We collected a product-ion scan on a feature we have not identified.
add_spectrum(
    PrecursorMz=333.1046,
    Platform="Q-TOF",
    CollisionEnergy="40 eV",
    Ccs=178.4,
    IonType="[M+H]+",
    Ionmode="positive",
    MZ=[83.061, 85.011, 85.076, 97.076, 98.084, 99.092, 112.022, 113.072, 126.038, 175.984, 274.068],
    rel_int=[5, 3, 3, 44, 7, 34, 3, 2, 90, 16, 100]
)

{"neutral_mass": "332.0977", "precursor_ion": "C12H21N4O3S2+", "fragments": "274.068 C10H16N3O2S2+, 175.984 C5H6NO2S2+, 99.092 C5H11N2+, 98.084 C5H10N2+, 97.076 C5H9N2+", "formula": "C12H20N4O3S2", "rdbe": "5", "groups": "amide; tertiary amine; sulfonamide; piperazine; thiazole", "smiles": "CNC(=O)CN1CCN(S(=O)(=O)c2sc(C)nc2C)CC1"}
